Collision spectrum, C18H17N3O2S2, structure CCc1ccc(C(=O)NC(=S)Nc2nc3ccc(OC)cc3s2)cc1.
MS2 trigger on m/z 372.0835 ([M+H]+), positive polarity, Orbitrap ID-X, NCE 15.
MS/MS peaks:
<pre>
- 223.000 | 100 C9H7N2OS2+
- 372.083 | 11 C18H18N3O2S2+
- 150.091 | 11 C9H12NO+
- 133.065 | 8 C9H9O+
- 198.004 | 3
</pre>
